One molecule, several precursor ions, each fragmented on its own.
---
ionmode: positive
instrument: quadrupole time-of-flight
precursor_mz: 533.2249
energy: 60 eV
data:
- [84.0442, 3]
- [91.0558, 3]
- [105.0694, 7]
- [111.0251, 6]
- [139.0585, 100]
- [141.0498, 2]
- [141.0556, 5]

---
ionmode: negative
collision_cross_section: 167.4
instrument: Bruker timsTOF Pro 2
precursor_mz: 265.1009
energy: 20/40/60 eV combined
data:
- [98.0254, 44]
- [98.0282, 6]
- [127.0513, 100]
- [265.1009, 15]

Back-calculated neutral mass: 266.1088 from 533.2249 as [2M+H]+, 266.1082 from 265.1009 as [M-H]-.
Q: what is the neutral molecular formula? C13H18N2O2S. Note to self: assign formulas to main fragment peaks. from the [M-H]- precursor, 127.0513 C5H7N2O2-, 98.0254 C4H4NO2-. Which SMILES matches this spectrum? Cc1cc(C(C)NC(=O)C2CNC(=O)C2)c(C)s1.
